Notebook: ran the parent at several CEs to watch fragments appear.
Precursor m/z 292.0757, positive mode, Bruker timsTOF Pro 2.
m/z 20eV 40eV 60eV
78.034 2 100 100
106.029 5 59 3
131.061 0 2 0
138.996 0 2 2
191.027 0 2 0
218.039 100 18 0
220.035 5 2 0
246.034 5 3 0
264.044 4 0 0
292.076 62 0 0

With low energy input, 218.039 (C10H8N3OS+) is the prominent product ion; with high energy input, 78.034 (C5H4N+) is.
adduct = [M+H]+
formula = C13H13N3O3S
name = ethyl 2-[2-(pyridine-2-amido)-1,3-thiazol-4-yl]acetate
smiles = CCOC(=O)Cc1csc(NC(=O)c2ccccn2)n1
